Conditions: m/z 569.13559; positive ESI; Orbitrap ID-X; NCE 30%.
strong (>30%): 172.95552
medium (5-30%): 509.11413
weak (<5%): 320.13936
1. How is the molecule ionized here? [M+H]+
2. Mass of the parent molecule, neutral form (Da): 568.1280
3. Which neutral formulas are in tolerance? C17H25ClN8O12 (+0.5 ppm), C28H26Cl2N4O5 (+0.5 ppm), C20H32ClF3N2O7S2 (-1.5 ppm), C35H18F6O (+3.7 ppm); 415 CHNOPSFCl formulas within 5 ppm
4. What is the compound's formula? C28H26Cl2N4O5
5. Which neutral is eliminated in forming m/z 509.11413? C2H4O2
6. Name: Carotegrast methyl
7. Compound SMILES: COC(=O)C(Cc1ccc(-n2c(=O)c3cc(N(C)C)ccc3n(C)c2=O)cc1)NC(=O)c1c(Cl)cccc1Cl
